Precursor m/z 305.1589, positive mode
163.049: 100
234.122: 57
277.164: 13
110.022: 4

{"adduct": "[M+H]+", "formula": "C13H19F3N4O", "fragments": "277.164 C12H20F3N4+, 234.122 C10H15F3N3+, 163.049 C6H6F3N2+", "name": "(3S)-3-ethyl-4-{[1-methyl-3-(trifluoromethyl)-1H-pyrazol-5-yl]methyl}-1,4-diazepan-2-one", "smiles": "CCC1C(=O)NCCCN1Cc1cc(C(F)(F)F)nn1C", "instrument": "Bruker timsTOF Pro 2", "collision_energy": "20/40/60 eV combined", "ccs": "170.0"}
